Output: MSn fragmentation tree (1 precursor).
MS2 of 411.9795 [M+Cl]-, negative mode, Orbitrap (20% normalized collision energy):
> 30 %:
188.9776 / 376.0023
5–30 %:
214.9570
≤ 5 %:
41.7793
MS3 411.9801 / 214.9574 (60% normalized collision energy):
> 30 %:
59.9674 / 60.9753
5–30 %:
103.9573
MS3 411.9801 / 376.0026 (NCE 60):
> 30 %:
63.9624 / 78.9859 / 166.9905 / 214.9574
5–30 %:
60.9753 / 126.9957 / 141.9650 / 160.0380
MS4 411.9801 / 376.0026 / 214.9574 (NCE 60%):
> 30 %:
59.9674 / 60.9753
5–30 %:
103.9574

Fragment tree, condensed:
C15H11Cl2F3NO3S-, minus C7H7ClF3N gives C8H4ClO3S-
C15H11Cl2F3NO3S-, minus ClH gives C15H10ClF3NO3S-, minus C7H6F3N gives C8H4ClO3S-
formula: C15H11ClF3NO3S
smiles: O=C(CS(=O)(=O)c1ccc(Cl)cc1)Nc1ccc(C(F)(F)F)cc1
